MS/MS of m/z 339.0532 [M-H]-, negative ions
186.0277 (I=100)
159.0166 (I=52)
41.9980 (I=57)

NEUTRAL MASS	340.0606
CANDIDATE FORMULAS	C14H11F3N4OS (-0.3 ppm), C14H17ClF3O2P (-0.6 ppm), C12H18Cl2N2O5 (+3.5 ppm); 58 CHNOPSFCl formulas within 5 ppm
FORMULA	C14H11F3N4OS
GROUPS	amide; pyridine; thiophene; trifluoromethyl
SMILES	O=C(Cc1ccsc1)NCc1nnc2cc(C(F)(F)F)ccn12
INSTRUMENT	Orbitrap ID-X
COLLISION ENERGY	NCE 60
